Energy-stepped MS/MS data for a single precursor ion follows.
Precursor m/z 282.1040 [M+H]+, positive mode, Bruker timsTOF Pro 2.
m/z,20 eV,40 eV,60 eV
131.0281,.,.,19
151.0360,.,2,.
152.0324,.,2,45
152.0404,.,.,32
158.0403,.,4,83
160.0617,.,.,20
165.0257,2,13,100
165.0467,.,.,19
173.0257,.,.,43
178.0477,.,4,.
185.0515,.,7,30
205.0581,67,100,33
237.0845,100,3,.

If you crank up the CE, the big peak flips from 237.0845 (C12H11F2N2O+) to 165.0257 (C8H3F2N2+).
Fragmentation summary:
237.0845 C12H11F2N2O+, 205.0581 C11H7F2N2+, 185.0515 C11H6FN2+, 165.0257 C8H3F2N2+, 152.0324 C8H4F2N+
Give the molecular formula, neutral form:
C13H13F2N3O2
Compound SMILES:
COC1CC(C(N)=O)N(c2c(F)cc(C#N)cc2F)C1
